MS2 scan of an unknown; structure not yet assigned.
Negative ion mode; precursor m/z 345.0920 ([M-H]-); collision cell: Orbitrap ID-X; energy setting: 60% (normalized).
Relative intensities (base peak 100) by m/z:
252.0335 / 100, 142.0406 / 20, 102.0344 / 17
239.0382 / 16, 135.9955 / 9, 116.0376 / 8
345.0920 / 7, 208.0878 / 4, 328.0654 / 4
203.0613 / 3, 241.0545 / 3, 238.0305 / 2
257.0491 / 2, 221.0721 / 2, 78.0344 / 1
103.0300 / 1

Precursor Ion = C20H14ClN4-
Formula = C20H15ClN4
Rdbe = 15
Smiles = n1cccc(CNc2nc(-c3ccc(Cl)cc3)nc3ccccc23)c1
